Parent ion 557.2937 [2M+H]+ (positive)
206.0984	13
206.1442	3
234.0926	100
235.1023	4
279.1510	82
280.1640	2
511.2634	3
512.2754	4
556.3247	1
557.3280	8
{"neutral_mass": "278.1431", "formula": "C15H19FN2O2", "fragments": "234.0926 C13H13FNO2+", "groups": "amide, benzene ring, pyrrolidine, aryl fluoride", "smiles": "c1cccc(F)c1CC(=O)N1CCCC1C(=O)N(C)C", "instrument": "Bruker timsTOF Pro 2", "collision_energy": "20 eV", "ccs": "224.6"}
